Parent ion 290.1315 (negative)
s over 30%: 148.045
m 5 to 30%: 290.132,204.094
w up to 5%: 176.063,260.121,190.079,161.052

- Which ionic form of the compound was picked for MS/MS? [M-H]-
- Best-fit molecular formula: C15H18FN3O2
- Annotate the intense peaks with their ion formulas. 204.094 C11H11FN3-; 148.045 C8H5FN2-
- Assigned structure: Fc1cccc2[nH]c(CN3CCOC4(CCOC4)C3)nc12
- Instrument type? Bruker timsTOF Pro 2
- Which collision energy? 40 eV
- CCS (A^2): 170.0
